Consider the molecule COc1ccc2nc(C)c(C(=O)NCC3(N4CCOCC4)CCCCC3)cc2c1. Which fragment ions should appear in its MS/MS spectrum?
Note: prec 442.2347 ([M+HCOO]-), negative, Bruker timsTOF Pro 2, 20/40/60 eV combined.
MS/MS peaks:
**+++ [30-100%]** 157.055 [C10H7NO-] 172.076 [C11H10NO-] 396.231 [C23H30N3O3-]
**++ [5-30%]** 397.239 [C23H31N3O3-]
**+ [0-5%]** 397.227
